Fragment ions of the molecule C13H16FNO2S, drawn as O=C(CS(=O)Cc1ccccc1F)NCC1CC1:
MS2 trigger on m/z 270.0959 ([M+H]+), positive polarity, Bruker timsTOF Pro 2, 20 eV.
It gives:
109.0453|100 (C7H6F+); 113.0841|13 (C6H11NO+); 161.0512|13 (C6H11NO2S+); 180.1186|2; 270.0966|4 (C13H17FNO2S+)
